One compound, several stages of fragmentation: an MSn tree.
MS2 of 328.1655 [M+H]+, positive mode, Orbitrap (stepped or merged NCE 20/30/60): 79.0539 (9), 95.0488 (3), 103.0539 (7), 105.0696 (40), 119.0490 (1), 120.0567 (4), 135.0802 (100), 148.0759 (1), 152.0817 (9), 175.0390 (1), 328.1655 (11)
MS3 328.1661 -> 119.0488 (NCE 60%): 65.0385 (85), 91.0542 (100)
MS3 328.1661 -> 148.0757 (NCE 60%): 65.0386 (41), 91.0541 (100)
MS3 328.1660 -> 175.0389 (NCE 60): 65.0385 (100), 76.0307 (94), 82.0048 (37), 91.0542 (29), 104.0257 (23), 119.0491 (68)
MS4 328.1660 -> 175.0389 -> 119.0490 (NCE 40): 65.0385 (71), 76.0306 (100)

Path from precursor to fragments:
C18H22N3O3+ -(C10H15N3O2)-> C8H7O+
Candidate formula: C18H21N3O3
SMILES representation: CCCc1nc(-c2noc(CC(C)c3ccccc3OC)n2)co1
